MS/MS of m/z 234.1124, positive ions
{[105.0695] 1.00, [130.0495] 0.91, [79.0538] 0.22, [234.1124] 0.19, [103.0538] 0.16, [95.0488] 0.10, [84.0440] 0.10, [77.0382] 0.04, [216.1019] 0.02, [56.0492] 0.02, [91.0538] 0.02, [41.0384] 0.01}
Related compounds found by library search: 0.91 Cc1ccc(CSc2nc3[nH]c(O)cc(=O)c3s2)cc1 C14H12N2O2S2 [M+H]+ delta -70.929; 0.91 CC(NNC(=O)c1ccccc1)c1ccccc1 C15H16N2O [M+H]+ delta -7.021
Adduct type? [M+H]+
Formula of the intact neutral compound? C13H15NO3
Any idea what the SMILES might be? CC(c1ccccc1)N1CC(C(=O)O)CC1=O
Structure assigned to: 5-oxo-1-(1-phenylethyl)pyrrolidine-3-carboxylic acid
Instrument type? Orbitrap ID-X
CE: stepped or merged NCE 15/20/60
